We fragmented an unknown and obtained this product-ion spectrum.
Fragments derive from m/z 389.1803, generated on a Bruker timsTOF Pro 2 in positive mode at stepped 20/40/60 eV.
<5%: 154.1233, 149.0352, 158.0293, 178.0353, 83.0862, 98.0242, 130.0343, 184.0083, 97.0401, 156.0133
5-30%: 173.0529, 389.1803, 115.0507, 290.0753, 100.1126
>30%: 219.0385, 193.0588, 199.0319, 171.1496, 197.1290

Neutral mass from [M+H]+: 389.1803 - 1.0073 = 388.1730 Da.
Mass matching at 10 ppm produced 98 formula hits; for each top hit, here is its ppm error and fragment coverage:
C12H21FN10O4 -0.3 ppm, 99%
C17H23F3N4O3 +2.1 ppm, 100%
C15H20N10O3 +2.7 ppm, 100%
C21H26FN2O2P +3.7 ppm, 100%
C15H28N6O2S2 +3.9 ppm, 100%
Fragment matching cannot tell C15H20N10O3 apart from C17H23F3N4O3; the correct formula is C17H23F3N4O3 (+2.1 ppm, RDBE 7).
How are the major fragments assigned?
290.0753 C11H11F3N3O3+, loss of C6H13N
219.0385 C8H6F3N2O2+, loss of C9H18N2O
199.0319 C8H5F2N2O2+, loss of C9H19FN2O
197.1290 C10H17N2O2+, loss of C7H7F3N2O
193.0588 C7H8F3N2O+, loss of C10H16N2O2
171.1496 C9H19N2O+, loss of C8H5F3N2O2
115.0507 C4H7N2O2+, loss of C13H17F3N2O
Candidate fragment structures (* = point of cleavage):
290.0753 *C(=O)CCNC(=O)Nc1cnc(C(F)(F)F)cc1OC
219.0385 *C(=O)Nc1cnc(C(F)(F)F)cc1OC
197.1290 *C(=O)NCCC(=O)NC1CCCCC1
193.0588 *Nc1cnc(C(F)(F)F)cc1OC
So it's COc1cc(C(F)(F)F)ncc1NC(=O)NCCC(=O)NC1CCCCC1, which fits C17H23F3N4O3.
Exact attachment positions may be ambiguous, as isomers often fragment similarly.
